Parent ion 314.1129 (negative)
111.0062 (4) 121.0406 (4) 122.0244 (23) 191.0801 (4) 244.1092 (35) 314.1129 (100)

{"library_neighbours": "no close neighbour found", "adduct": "[M-H]-", "formula": "C14H16F3N3O2", "fragments": "244.1092 C13H14N3O2-; 191.0801 C8H10F3N2-; 121.0406 C6H5N2O-; 111.0062 C3H2F3O-", "smiles": "CC(C)CC1=NN(C(=O)c2ccncc2)C(O)(C(F)(F)F)C1", "instrument": "Orbitrap ID-X", "collision_energy": "NCE 20%"}
